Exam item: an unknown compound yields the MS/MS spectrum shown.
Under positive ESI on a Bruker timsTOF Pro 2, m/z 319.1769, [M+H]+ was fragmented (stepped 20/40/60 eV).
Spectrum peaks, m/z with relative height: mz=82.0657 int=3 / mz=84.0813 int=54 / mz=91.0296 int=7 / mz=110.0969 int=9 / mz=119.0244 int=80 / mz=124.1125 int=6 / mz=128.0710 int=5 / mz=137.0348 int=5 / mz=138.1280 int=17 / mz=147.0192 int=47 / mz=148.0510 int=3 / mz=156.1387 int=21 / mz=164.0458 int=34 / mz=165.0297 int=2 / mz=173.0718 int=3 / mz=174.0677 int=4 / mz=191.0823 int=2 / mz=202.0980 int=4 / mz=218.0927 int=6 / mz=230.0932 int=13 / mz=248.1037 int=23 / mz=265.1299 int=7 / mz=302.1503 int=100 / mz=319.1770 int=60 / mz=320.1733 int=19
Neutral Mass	318.1692
Precursor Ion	C16H23N4O3+
Fragments	302.1503 C16H20N3O3+, 248.1037 C12H14N3O3+, 164.0458 C7H6N3O2+, 156.1387 C9H18NO+, 147.0192 C7H3N2O2+, 138.1280 C9H16N+, 119.0244 C6H3N2O+, 84.0813 C5H10N+
Formula	C16H22N4O3
Rdbe	8
Name	5-{[3-(cyclopropylmethoxy)piperidine-1-carbonyl]amino}pyridine-2-carboxamide
Smiles	NC(=O)c1ccc(NC(=O)N2CCCC(OCC3CC3)C2)cn1
